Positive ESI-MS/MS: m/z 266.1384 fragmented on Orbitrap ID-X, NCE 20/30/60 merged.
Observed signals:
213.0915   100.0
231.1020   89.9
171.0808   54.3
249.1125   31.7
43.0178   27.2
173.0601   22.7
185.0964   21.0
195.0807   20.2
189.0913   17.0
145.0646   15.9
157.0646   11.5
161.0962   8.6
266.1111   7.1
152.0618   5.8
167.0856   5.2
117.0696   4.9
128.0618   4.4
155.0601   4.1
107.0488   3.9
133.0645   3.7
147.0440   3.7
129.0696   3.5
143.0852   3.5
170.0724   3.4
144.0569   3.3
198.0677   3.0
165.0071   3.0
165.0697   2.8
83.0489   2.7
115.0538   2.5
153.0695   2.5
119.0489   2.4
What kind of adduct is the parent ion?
[M+NH4]+
Q: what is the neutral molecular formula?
C14H16O4
Assigned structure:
c1(O)cccc2c1C(=O)OC(CCCC(C)=O)C2
Compound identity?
3-(4-Oxopentyl)-8-hydroxy-3,4-dihydro-1H-2-benzopyran-1-one
